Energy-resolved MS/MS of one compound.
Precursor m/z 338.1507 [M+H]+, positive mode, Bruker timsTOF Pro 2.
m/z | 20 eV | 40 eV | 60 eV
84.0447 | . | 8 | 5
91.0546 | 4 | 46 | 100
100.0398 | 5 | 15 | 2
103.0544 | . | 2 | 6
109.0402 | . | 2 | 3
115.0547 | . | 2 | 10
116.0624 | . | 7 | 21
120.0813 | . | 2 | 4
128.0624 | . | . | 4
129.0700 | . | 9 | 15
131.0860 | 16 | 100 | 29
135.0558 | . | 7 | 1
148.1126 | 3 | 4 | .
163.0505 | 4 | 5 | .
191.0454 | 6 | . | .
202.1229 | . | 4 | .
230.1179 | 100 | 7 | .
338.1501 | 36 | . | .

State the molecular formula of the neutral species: C19H19N3O3. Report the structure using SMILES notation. O=C(CCc1nc(-c2ccoc2)no1)N1CCC(c2ccccc2)C1.
